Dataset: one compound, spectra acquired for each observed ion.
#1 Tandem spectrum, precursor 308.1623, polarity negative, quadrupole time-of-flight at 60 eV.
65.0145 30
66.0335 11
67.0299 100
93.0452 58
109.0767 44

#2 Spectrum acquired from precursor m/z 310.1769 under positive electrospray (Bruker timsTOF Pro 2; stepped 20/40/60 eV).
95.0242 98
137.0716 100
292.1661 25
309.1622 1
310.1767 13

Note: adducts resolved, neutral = 309.1696 from 308.1623 as [M-H]-; 309.1696 from 310.1769 as [M+H]+.
Give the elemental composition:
C15H23N3O4
Major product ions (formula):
from the [M+H]+ precursor, 292.1661 C15H22N3O3+; 137.0716 C7H9N2O+; 95.0242 C4H3N2O+
Best-matching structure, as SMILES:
N(CC1(CC(=O)O)CCOCC1)C(=O)c1ccn(C(C)C)n1
